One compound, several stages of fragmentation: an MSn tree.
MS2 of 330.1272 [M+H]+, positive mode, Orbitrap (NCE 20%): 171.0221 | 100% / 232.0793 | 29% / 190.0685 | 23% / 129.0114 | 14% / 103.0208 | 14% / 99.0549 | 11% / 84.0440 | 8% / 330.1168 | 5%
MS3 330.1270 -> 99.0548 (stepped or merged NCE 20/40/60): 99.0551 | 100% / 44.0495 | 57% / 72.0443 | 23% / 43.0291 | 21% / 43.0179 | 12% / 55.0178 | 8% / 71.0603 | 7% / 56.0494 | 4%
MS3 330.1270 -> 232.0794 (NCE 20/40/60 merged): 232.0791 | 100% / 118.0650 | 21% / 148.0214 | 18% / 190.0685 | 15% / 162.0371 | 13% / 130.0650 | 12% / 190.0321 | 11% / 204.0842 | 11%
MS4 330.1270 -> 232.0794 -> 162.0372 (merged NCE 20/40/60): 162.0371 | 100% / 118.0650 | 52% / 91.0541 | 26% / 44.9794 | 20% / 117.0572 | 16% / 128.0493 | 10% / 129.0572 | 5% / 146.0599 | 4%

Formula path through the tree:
C17H20N3O2S+ -(C13H13NOS)-> C4H7N2O+
C17H20N3O2S+ -(C4H6N2O)-> C13H14NOS+ -(C4H6O)-> C9H8NS+
formula	C17H19N3O2S
smiles	c1(NC(=O)CSc2cn(CCC)c3ccccc23)cc(C)on1
